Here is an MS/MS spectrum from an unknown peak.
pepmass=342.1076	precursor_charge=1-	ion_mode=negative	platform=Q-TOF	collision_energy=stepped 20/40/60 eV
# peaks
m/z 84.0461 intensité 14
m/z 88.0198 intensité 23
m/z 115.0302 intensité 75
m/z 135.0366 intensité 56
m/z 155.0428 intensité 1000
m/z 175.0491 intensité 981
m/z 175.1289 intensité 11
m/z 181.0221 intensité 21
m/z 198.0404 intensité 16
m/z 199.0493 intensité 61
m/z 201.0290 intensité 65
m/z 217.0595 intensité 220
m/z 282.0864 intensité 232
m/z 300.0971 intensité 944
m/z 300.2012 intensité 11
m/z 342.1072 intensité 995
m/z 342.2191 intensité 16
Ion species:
[M-H]-
Best-fit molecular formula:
C15H16F3N3O3
Canonical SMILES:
FC(F)(F)c1ccc(NC(C)=O)c(NC(=O)CN2CCCC2=O)c1
